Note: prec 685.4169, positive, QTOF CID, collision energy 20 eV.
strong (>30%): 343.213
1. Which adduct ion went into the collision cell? [2M+H]+
2. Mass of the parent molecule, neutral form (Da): 342.2056
3. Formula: C19H26N4O2
4. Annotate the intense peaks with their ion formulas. 343.213 C19H27N4O2+
